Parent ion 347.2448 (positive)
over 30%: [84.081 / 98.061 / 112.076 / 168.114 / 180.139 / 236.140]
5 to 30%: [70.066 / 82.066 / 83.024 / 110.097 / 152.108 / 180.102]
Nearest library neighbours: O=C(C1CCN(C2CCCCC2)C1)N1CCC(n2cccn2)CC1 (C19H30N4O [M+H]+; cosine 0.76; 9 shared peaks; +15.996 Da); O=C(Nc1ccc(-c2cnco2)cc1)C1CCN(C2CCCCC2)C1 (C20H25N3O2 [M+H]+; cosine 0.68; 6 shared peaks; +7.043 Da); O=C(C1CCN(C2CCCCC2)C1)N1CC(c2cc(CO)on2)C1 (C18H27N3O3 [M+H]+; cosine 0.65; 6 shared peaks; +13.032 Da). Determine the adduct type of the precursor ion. [M+H]+. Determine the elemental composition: C19H30N4O2. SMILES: C1(N2CCC(C(=O)N3CCC(c4nc(C)no4)CC3)C2)CCCCC1. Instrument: Bruker timsTOF Pro 2. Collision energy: 60 eV. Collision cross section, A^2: 191.9.
